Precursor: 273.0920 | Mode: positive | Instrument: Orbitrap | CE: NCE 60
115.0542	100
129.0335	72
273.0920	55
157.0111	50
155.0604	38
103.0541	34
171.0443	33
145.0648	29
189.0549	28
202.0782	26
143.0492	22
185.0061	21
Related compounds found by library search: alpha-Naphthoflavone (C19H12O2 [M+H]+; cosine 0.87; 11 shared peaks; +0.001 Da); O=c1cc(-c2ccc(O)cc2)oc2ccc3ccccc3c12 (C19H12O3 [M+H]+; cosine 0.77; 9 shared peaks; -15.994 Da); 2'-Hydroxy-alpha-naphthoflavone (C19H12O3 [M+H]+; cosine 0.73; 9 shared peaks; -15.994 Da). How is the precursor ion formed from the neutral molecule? [M+H]+. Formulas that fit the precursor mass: C16H13FO3 (-0.5 ppm), C6H11F3N6O3 (+0.9 ppm), C9H13FN6OS (-3.1 ppm), C19H12O2 (+3.7 ppm), C11H16F4OS (-4.0 ppm); 20 CHNOPSFCl formulas within 5 ppm. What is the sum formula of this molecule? C19H12O2. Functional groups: benzene ring. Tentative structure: O=c1cc(-c2ccccc2)oc2ccc3ccccc3c12. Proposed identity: beta-naphthoflavone.
